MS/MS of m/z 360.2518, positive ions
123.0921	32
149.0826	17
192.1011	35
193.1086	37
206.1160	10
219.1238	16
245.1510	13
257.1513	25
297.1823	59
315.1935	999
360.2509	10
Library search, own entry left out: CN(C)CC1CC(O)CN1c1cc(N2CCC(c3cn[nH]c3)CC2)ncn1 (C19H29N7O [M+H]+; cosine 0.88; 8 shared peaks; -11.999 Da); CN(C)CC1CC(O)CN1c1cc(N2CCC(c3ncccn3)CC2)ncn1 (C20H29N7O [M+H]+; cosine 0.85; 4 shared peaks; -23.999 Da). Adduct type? [M+H]+. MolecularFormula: C18H29N7O. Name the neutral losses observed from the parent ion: C2H7N (dimethylamine or ethylamine) to 315.1935. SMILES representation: CN(C)CC1CC(O)CN1c1cc(NCCCc2ccnn2C)ncn1. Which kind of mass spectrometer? Bruker timsTOF Pro 2. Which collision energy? 40 eV. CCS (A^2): 182.5.
